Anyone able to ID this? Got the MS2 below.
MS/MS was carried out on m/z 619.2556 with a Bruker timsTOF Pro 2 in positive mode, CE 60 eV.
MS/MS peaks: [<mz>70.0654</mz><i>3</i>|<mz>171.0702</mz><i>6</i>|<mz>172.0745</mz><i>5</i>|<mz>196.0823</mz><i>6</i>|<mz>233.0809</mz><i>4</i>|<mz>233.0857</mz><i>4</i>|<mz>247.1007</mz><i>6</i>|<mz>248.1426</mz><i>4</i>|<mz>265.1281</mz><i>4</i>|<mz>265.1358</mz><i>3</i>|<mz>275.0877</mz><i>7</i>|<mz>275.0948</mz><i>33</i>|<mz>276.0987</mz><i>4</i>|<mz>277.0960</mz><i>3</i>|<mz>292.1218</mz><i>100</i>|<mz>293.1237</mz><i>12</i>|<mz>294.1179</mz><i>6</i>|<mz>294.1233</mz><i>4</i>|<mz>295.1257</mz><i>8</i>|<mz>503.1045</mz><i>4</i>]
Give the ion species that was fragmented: [2M+H]+. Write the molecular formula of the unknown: C15H20ClN3O2. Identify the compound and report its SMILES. CCNc1ccc(Cl)cc1NC(=O)C1CCCCC(=O)N1. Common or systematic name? N-[5-chloro-2-(ethylamino)phenyl]-7-oxoazepane-2-carboxamide.
